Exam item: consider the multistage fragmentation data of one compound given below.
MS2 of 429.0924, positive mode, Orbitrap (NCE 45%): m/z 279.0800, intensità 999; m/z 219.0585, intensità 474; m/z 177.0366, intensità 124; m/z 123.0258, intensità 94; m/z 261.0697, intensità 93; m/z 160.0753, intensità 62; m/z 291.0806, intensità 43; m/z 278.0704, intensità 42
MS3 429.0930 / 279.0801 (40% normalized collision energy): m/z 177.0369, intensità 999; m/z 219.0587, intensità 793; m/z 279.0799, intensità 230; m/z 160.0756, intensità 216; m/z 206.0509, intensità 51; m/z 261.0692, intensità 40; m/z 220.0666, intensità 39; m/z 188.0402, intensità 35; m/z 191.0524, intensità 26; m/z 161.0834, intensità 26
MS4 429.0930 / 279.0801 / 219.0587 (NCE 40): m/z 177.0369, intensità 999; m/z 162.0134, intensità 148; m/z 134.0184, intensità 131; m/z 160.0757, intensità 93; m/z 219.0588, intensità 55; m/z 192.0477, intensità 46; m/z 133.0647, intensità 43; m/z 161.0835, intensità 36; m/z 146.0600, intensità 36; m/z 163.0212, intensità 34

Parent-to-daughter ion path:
C21H21N2O4S2+, minus C8H6OS gives C13H15N2O3S+, minus C2H4O2 gives C11H11N2OS+
adduct: [M+H]+
formula: C21H20N2O4S2
smiles: COc1ccc(-c2nc(NC(=O)CSc3ccccc3)sc2CCC(=O)O)cc1
